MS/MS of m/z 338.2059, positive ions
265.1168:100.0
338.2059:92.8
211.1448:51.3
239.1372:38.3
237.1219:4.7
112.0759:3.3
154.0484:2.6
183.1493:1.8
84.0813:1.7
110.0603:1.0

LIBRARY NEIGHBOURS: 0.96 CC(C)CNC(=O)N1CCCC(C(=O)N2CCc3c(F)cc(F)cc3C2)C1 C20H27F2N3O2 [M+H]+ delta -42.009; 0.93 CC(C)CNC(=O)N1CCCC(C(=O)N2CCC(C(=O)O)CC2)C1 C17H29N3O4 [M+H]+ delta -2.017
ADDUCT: [M+H]+
NEUTRAL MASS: 337.1977
CANDIDATE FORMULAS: C17H30ClF2NO (+0.7 ppm), C15H26F3N3O2 (+2.7 ppm), C20H29ClFN (+4.1 ppm), C13H31N5OS2 (+4.8 ppm); 27 CHNOPSFCl formulas within 10 ppm
FORMULA: C15H26F3N3O2
PRECURSOR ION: C15H27F3N3O2+
SMILES: CC(C)CNC(=O)N1CCCC(C(=O)N(C)CCC(F)(F)F)C1
INSTRUMENT: Bruker timsTOF Pro 2
COLLISION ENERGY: 20 eV
CCS: 176.3
